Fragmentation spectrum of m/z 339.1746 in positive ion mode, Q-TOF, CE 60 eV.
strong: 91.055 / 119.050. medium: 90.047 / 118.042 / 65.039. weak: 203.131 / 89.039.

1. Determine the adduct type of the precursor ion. [M+H]+
2. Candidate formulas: C17H26N2O3S (+2.7 ppm), C13H25F2N4O2P (-2.9 ppm), C9H22F4N6O3 (-4.8 ppm), C14H22N6O4 (-8.7 ppm); 43 CHNOPSFCl formulas within 10 ppm
3. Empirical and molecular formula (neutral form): C17H26N2O3S
4. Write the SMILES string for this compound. CC(C)(C)NS(=O)(=O)Cc1cccc(C(=O)N2CCCCC2)c1
